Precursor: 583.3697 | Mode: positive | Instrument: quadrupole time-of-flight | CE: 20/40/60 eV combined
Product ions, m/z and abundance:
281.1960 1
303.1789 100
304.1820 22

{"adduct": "[2M+Na]+", "formula": "C14H24N4O2"}
